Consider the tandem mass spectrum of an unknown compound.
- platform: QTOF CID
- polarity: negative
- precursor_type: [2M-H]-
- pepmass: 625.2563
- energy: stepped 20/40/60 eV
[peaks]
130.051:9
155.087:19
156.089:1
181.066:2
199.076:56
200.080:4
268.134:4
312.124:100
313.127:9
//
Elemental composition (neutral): C18H19NO4
Tentative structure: C1(C(=O)O)COCCN1C(=O)CCc1ccc2ccccc2c1
